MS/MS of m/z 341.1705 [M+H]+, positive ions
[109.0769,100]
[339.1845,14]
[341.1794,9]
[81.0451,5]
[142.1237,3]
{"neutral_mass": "340.1623", "candidate_formulas": "C12H20F4N6O (-0.7 ppm), C12H21ClN10 (-2.0 ppm), C15H19F3N6 (+2.6 ppm), C13H25FN2O7 (-4.0 ppm), C15H25N4O3P (-9.4 ppm); 46 CHNOPSFCl formulas within 10 ppm", "formula": "C15H19F3N6", "fragments": "109.0769 C6H9N2+; 81.0451 C4H5N2+", "smiles": "N1(c2nccc(C(F)(F)F)n2)CCN(Cc2cnn(CC)c2)CC1", "instrument": "Bruker timsTOF Pro 2", "collision_energy": "20 eV", "ccs": "183.5"}
